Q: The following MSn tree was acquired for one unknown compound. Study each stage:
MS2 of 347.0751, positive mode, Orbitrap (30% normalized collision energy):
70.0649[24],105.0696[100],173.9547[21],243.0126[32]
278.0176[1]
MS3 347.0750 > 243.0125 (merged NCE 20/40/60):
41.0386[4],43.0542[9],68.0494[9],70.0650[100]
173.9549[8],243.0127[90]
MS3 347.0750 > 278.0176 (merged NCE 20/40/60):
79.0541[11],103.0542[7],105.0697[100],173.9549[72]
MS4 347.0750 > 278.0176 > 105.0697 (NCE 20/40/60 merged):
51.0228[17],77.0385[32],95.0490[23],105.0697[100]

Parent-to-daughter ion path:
C17H20BrN2O+ -(C8H8)-> C9H12BrN2O+
{"adduct": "[M+H]+", "formula": "C17H19BrN2O", "smiles": "CC(c1ccccc1)N1CCC(Oc2ccncc2Br)C1"}
